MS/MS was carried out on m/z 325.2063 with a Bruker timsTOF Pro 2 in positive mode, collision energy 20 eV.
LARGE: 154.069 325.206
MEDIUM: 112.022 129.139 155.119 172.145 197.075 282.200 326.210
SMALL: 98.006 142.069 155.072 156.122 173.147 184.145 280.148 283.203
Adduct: [M+H]+
Formula: C16H28N4OS
Groups: tertiary amine, urea, pyrrolidine, thiazole
Smiles: CC(C)Cc1ncc(CNC(=O)N2CCC(CN(C)C)C2)s1
Name: 3-[(dimethylamino)methyl]-N-{[2-(2-methylpropyl)-1,3-thiazol-5-yl]methyl}pyrrolidine-1-carboxamide
